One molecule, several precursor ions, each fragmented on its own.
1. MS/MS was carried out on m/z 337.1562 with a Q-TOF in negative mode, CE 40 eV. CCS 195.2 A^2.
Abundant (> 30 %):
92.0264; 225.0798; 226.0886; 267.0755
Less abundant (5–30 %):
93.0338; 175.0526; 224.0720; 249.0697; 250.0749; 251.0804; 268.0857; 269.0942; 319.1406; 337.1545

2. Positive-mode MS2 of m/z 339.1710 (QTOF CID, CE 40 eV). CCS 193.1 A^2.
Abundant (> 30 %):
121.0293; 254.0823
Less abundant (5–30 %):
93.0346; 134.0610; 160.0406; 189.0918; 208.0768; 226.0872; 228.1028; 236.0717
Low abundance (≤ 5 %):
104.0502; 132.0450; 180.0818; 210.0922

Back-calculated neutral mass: 338.1635 from 337.1562 as [M-H]-; 338.1637 from 339.1710 as [M+H]+.
Formula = C20H22N2O3
Fragments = from the [M-H]- precursor, 267.0755 C15H11N2O3-, 226.0886 C14H12NO2-, 225.0798 C14H11NO2-, 175.0526 C9H7N2O2-, 92.0264 C6H4O-
Smiles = Cc1c(NC(=O)c2cccc(OC3CCCC3)c2)cccc1C(N)=O
